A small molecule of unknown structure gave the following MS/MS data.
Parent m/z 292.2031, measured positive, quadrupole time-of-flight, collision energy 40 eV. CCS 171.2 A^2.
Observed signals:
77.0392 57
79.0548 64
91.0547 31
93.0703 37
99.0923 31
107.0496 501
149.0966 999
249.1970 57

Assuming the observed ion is [M+H]+, M is 292.2031 - 1.0073 = 291.1958 Da.
Even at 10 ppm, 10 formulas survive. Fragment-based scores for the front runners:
C9H25N9S +1.6 ppm, 92%
C16H25N3O2 +3.9 ppm, 100%
C11H26ClN7 +6.9 ppm, 86%
C11H23F2N7 -8.5 ppm, 36%
C9H22FN9O +9.2 ppm, 70%
In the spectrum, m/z 249.1970 is attributed to C15H25N2O+ from C16H25N3O2, which C9H25N9S cannot reproduce.
The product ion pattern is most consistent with C16H25N3O2 (mass error +3.9 ppm, RDBE 6).
Subformula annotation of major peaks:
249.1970 C15H25N2O+, loss of isocyanic acid (CHNO)
149.0966 C10H13O+, loss of C6H13N3O
107.0496 C7H7O+, loss of C9H19N3O
79.0548 C6H7+, loss of C10H19N3O2
77.0392 C6H5+, loss of C10H21N3O2; phenyl
Substructure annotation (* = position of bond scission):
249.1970 *N1CCCN(Cc2cccc(OCCC)c2)CC1
149.0966 *Cc1cccc(OCCC)c1
79.0548 *c1cccc(*)c1
77.0392 *c1cccc(*)c1
Identified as CCCOc1cccc(CN2CCCN(C(N)=O)CC2)c1 (molecular formula C16H25N3O2).
